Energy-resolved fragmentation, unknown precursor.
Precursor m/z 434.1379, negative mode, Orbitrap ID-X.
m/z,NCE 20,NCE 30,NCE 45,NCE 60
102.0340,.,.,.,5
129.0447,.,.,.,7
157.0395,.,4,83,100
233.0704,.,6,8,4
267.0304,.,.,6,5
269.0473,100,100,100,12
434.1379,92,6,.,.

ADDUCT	[M-H]-
FORMULA	C23H22ClN5O2
SMILES	N(Cc1c(C)nn(C)c1C)C(=O)c1[nH]c2ccccc2c1NC(=O)c1ccc(Cl)cc1
